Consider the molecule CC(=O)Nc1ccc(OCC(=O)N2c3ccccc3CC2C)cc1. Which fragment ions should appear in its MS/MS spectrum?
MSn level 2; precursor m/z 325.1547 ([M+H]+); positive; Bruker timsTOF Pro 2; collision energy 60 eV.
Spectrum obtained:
MINOR: m/z 77.0382 / 94.0649 / 106.0652 / 108.0445 / 109.0522 / 115.0544 / 122.0608 / 130.0652 / 131.0732 / 146.0964
INTERMEDIATE: m/z 91.0541 / 117.0574 / 132.0811
DOMINANT: m/z 118.0653
CCS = 184.8
